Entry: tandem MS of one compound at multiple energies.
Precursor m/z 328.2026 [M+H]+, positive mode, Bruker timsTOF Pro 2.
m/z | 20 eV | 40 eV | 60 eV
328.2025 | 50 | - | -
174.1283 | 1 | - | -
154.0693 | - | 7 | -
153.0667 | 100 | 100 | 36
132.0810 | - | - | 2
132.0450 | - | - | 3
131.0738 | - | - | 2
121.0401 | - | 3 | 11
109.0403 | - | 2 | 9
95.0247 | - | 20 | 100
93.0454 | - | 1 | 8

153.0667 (C7H9N2O2+) rules the low-energy spectrum, and 95.0247 (C4H3N2O+) rules the high-energy one.
{"fragments": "153.0667 C7H9N2O2+; 121.0401 C6H5N2O+; 95.0247 C4H3N2O+", "formula": "C19H25N3O2", "smiles": "COCCn1ccc(C(=O)N2c3ccccc3CCC2C(C)C)n1"}
